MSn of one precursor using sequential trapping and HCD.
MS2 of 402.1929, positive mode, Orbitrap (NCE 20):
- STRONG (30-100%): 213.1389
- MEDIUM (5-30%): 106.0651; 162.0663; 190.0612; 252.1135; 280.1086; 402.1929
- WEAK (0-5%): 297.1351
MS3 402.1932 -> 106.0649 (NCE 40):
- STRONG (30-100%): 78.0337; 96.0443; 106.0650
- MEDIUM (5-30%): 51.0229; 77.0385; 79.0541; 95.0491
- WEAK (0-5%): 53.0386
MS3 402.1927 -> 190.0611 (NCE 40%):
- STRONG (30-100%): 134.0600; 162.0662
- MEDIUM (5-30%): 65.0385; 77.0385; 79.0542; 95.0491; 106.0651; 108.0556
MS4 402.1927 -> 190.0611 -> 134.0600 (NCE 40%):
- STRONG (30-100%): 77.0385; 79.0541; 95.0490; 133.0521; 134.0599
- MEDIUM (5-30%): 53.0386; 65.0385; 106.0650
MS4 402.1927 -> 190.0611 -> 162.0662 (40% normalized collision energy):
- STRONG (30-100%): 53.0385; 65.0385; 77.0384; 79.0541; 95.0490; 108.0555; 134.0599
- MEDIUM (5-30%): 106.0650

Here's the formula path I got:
C23H24N5O2+ -(C16H16N4O2)-> C7H8N+
C23H24N5O2+ -(C14H16N2)-> C9H8N3O2+ -(CN2O)-> C8H8NO+
C23H24N5O2+ -(C14H16N2)-> C9H8N3O2+ -(CO)-> C8H8N3O+
1. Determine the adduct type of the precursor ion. [M+H]+
2. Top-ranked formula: C23H23N5O2
3. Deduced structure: Cc1nc2cc[nH]n2c(=O)c1CC(=O)N(Cc1ccccc1)C(C)c1ccccn1
